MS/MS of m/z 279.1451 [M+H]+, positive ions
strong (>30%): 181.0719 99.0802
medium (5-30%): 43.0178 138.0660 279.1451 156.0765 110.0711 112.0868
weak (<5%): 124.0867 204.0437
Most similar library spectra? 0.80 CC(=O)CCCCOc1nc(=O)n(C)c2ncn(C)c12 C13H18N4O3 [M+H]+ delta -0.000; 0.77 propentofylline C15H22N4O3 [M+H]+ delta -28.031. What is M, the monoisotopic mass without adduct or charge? 278.1379. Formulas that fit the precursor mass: C13H18N4O3 (-0.2 ppm), C13H26O2S2 (+1.4 ppm), C8H18F4N4O2 (+4.4 ppm), C12H22O7 (+4.6 ppm); 7 CHNOPSFCl formulas within 5 ppm. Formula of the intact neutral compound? C13H18N4O3. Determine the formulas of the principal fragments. 181.0719 C7H9N4O2+, 99.0802 C6H11O+, 43.0178 C2H3O+. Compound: pentoxifylline. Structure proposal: CC(=O)CCCCn1c(=O)c2c(ncn2C)n(C)c1=O. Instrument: Orbitrap ID-X. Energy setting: NCE 30%.
